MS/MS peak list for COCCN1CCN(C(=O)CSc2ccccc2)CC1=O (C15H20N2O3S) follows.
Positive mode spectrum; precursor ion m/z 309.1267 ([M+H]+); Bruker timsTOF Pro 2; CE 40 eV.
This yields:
mz,intensity,formula
70.066,2,C4H8N+
97.077,4,C5H9N2+
99.093,6,C5H11N2+
102.092,5,C5H12NO+
123.027,12,C7H7S+
125.072,100,C6H9N2O+
127.087,36,C6H11N2O+
128.072,3,C6H10NO2+
131.118,3,C6H15N2O+
153.067,2,C7H9N2O2+
168.090,6,C8H12N2O2+
